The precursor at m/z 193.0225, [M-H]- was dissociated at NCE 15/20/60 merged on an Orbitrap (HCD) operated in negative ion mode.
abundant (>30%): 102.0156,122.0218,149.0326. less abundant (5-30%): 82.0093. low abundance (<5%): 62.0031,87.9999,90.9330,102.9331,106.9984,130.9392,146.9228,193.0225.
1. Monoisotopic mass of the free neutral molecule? 194.0303
2. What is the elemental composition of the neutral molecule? C6H5F3N2O2
3. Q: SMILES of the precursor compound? Cn1ncc(C(F)(F)F)c1C(=O)O
4. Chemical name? 1-Methyl-4-(trifluoromethyl)-1H-pyrazole-5-carboxylic acid
